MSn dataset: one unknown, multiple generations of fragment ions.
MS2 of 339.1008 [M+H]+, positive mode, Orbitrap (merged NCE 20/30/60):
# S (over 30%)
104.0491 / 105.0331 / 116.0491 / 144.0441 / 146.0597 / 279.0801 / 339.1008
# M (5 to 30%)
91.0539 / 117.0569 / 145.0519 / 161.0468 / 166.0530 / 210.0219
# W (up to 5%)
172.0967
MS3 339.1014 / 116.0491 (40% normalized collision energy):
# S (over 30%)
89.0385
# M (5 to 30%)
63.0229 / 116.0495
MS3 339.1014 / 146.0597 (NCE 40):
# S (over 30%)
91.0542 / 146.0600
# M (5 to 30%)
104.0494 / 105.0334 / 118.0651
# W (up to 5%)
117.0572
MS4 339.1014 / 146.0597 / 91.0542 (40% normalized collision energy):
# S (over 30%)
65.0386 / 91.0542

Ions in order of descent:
C15H19N2O5S+, minus C7H13NO5S gives C8H6N+
C15H19N2O5S+, minus C6H11NO4S gives C9H8NO+, minus C2HNO gives C7H7+
{"formula": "C15H18N2O5S", "smiles": "COC(=O)C(NS(=O)(=O)c1cnc(-c2ccccc2)o1)C(C)C"}
